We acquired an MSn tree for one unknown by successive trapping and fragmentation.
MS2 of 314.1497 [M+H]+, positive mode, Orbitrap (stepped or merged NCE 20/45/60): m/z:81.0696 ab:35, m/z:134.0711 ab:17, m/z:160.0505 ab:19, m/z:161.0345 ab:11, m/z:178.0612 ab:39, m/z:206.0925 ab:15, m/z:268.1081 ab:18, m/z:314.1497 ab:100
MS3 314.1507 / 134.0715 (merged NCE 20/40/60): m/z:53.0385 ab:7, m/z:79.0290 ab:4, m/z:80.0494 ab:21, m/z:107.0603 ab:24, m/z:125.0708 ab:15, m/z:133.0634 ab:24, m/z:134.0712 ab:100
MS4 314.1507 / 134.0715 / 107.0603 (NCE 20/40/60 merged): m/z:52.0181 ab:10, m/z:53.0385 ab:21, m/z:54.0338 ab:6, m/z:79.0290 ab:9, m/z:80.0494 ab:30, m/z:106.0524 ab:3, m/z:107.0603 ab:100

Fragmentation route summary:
C17H20N3O3+, minus C10H12O3 gives C7H8N3+, minus CHN gives C6H7N2+
FORMULA: C17H19N3O3
SMILES: CCOC(=O)c1cnn2ccc(NC(=O)C3CC=CCC3)cc12
